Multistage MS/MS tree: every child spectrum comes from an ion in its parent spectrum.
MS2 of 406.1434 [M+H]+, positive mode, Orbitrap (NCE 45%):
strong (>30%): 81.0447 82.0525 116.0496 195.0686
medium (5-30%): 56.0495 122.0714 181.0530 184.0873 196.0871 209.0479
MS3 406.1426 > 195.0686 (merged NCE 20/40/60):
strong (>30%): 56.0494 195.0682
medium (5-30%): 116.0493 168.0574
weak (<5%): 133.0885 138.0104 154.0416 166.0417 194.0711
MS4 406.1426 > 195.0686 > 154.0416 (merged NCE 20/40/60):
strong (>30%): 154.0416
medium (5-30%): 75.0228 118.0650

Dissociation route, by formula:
C22H21ClN5O+ -(C12H9N3O)-> C10H12ClN2+ -(C2H3N)-> C8H9ClN+
FORMULA: C22H20ClN5O
SMILES: N#Cc1ccc(Cn2cncc2CN2CCN(c3cccc(Cl)c3)C(=O)C2)cc1
